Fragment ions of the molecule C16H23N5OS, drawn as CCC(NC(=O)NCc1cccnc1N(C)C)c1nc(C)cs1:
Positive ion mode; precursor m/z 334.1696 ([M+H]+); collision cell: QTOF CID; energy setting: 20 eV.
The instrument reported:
178.098:1.00
135.092:0.14
157.080:0.10
140.053:0.06
183.059:0.06
334.169:0.06
123.092:0.05
CCS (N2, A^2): 177.9
